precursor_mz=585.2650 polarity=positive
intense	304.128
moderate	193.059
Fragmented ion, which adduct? [2M+Na]+. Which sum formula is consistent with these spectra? C13H19N3O4. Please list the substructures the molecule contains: carboxylic acid; amide; methoxy; pyrazole. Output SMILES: N(C(=O)c1ccn(CCOC)n1)C1CCCC1C(=O)O. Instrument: Bruker timsTOF Pro 2. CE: 20/40/60 eV combined. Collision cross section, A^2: 227.0.
